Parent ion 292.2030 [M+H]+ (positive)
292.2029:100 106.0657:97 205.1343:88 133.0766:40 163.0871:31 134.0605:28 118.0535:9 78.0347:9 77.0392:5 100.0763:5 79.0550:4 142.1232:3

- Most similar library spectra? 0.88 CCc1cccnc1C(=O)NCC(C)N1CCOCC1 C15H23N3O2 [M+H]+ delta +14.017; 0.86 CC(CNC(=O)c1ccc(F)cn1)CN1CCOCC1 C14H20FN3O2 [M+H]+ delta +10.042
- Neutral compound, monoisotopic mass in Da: 291.1947
- Formulas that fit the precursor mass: C13H26FN3O3 (-0.3 ppm), C16H25N3O2 (+3.6 ppm), C11H26ClN7 (+6.5 ppm), C11H23F2N7 (-8.8 ppm); 9 CHNOPSFCl formulas within 10 ppm
- Give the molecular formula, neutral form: C16H25N3O2
- Which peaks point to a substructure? 100.0763 = methylene-morpholinium
- Give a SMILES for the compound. CCc1cccnc1C(=O)NCC(C)CN1CCOCC1
- Structure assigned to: 3-ethyl-N-[2-methyl-3-(morpholin-4-yl)propyl]pyridine-2-carboxamide
- Instrument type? Bruker timsTOF Pro 2
- CE: stepped 20/40/60 eV
- Collision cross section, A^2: 168.9
